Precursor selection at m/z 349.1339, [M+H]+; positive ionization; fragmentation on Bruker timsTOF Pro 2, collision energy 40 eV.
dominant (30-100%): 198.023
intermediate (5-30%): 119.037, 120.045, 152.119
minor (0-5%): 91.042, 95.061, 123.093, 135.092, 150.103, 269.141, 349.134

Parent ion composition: C16H21N4O3S+. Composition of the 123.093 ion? C7H11N2+. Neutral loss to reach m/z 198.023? C8H13N3. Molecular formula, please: C16H20N4O3S. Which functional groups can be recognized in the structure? amide; aniline nitrogen; sulfonamide; benzene ring; piperidine; imidazole. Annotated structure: CS(=O)(=O)Nc1ccc(C(=O)N2CCCC(c3ncc[nH]3)C2)cc1.
